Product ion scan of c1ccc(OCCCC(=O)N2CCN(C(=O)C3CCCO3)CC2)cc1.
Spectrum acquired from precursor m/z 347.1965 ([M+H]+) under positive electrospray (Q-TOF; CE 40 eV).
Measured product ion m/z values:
mz  abundance  Annotation
71.051  5  C4H7O+
71.062  11
86.061  2  C4H8NO+
87.093  12  C4H11N2+
98.061  17  C5H8NO+
107.050  3  C7H7O+
111.093  6  C6H11N2+
112.077  5  C6H10NO+
113.072  2  C5H9N2O+
145.066  3  C10H9O+
155.119  42  C8H15N2O+
157.134  2  C8H17N2O+
168.103  33  C9H14NO2+
185.129  16  C9H17N2O2+
253.156  100  C13H21N2O3+
CCS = 188.7
